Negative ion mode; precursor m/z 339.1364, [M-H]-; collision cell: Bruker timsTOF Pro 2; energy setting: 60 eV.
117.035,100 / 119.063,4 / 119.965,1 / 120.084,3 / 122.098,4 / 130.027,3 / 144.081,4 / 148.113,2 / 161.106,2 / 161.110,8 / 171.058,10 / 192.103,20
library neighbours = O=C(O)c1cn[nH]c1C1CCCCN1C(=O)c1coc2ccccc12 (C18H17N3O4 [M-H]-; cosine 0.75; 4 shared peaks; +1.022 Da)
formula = C19H20N2O4
fragments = 171.058 C10H7N2O-, 161.110 C10H13N2-, 122.098 C8H12N-
smiles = C1CCC2CC(C(=O)O)N(C(=O)c3coc(-c4ccccc4)n3)C2C1
